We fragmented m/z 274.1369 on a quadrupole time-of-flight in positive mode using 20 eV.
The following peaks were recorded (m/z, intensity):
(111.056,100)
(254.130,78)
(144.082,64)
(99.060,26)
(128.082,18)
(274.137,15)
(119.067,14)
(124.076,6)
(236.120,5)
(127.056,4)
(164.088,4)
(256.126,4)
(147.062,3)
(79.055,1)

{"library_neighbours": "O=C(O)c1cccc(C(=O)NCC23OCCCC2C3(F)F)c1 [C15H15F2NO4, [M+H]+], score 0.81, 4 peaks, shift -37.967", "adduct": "[M+H]+", "formula": "C12H17F2N3O2", "precursor_ion": "C12H18F2N3O2+", "neutral_losses": "FH (hydrogen fluoride) to 254.130", "smiles": "Cc1noc(CCNC(=O)C2CCC(F)(F)CC2)n1"}
